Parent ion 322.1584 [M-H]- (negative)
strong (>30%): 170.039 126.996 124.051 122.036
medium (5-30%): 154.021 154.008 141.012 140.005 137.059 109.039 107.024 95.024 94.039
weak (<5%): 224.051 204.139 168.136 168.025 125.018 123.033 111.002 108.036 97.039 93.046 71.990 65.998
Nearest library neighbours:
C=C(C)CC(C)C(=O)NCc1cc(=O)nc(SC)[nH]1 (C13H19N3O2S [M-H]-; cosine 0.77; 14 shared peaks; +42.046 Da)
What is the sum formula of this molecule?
C16H25N3O2S
Which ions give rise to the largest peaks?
170.039 C6H8N3OS-, 154.021 C6H6N2OS-, 154.008 C5H4N3OS-, 141.012 C5H5N2OS-, 126.996 C4H3N2OS-, 124.051 C5H6N3O-, 122.036 C5H4N3O-, 95.024 C4H3N2O-
Neutral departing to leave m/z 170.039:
C10H16O
Please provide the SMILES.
CSc1nc(=O)cc(CNC(=O)C2CC(C)CC(C)(C)C2)[nH]1
Instrument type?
Bruker timsTOF Pro 2
Energy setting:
60 eV
Collision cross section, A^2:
200.0
